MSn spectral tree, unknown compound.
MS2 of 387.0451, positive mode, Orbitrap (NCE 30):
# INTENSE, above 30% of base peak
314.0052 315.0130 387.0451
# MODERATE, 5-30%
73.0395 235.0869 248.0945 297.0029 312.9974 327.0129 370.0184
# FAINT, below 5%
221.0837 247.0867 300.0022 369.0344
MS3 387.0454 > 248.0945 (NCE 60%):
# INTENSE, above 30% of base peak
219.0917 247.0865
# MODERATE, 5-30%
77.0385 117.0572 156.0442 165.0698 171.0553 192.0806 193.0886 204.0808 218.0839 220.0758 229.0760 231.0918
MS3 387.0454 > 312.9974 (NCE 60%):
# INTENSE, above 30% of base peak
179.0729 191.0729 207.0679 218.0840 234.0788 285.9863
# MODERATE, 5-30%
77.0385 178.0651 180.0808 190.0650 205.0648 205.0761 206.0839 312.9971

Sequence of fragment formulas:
C17H16BrN4O2+ -(CH4BrN2O)-> C16H12N2O+
C17H16BrN4O2+ -(C2H6N2O)-> C15H10BrN2O+
1. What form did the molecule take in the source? [M+H]+
2. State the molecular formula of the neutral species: C17H15BrN4O2
3. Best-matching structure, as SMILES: NNC(=O)COc1ccc(Br)cc1-c1ccnn1-c1ccccc1
